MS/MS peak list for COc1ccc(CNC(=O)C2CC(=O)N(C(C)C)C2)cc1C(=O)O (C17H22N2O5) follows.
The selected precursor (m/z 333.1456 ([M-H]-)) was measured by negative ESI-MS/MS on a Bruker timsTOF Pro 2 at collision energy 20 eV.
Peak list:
above 30% of base peak: 119.050 [C8H7O-] 259.144 [C15H19N2O2-] 289.148 | 5-30%: 169.097 169.101 | below 5%: 152.051
